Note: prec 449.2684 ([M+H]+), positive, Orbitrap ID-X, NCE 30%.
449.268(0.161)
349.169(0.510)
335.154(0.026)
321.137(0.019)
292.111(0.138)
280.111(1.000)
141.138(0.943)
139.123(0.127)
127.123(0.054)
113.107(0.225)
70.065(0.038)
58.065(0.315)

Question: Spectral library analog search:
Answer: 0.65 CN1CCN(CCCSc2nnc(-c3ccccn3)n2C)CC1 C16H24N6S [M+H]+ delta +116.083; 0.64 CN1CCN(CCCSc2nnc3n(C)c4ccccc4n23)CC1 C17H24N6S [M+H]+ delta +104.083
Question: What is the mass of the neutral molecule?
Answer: 448.2620
Question: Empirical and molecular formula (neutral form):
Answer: C22H36N6O2S
Question: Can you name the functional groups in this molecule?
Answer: ester, tertiary amine, piperazine, thiophene, pyrimidine
Question: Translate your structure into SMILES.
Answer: CCOC(=O)c1sc2nc(CN(C)C)nc(N(C)CCCN3CCN(C)CC3)c2c1C
